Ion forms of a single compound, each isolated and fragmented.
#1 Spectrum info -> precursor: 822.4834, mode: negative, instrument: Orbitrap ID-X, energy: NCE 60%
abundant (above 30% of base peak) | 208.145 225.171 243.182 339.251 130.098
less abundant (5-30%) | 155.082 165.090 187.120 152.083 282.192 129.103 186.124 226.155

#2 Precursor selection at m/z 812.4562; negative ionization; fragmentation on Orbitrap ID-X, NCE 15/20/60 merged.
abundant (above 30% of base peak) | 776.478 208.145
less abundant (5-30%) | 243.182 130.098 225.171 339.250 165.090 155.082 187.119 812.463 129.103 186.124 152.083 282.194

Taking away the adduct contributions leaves 777.4852 from 822.4834 as [M+HCOO]-; 777.4868 from 812.4562 as [M+Cl]-.
{"formula": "C36H63N11O8", "fragments": "from the [M+HCOO]- precursor, 243.182 C11H23N4O2-; 225.171 C11H21N4O-; 208.145 C11H18N3O-; 155.082 C7H11N2O2-; 130.098 C5H12N3O-", "name": "2-furoyl-LIGRLO-amide", "smiles": "CCC(C)C(NC(=O)C(CC(C)C)NC(=O)c1ccco1)C(=O)NCC(=O)NC(CCCN=C(N)N)C(=O)NC(CC(C)C)C(=O)NC(CCCN)C(N)=O"}
